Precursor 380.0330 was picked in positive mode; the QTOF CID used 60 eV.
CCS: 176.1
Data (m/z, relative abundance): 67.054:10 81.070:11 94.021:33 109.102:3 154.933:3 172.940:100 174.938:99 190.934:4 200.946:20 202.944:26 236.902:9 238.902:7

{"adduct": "[M+H]+", "formula": "C14H19BrFNO3S", "smiles": "O=S(=O)(NCC1(CO)CCCCC1)c1cc(Br)ccc1F", "name": "5-bromo-2-fluoro-N-{[1-(hydroxymethyl)cyclohexyl]methyl}benzene-1-sulfonamide"}
